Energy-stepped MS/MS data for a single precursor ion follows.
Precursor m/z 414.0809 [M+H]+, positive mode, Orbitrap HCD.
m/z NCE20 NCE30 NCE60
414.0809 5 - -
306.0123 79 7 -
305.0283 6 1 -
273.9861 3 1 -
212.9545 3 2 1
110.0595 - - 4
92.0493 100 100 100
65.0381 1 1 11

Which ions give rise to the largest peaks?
306.0123 C14H13BrNO2+; 92.0493 C6H6N+
State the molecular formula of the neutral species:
C20H20BrN3O2
Candidate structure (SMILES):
COc1cc(CNCc2ccccn2)cc(Br)c1OCc1cccnc1
Identity:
N-[3-bromo-5-methoxy-4-(3-pyridinylmethoxy)benzyl]-N-(2-pyridinylmethyl)amine
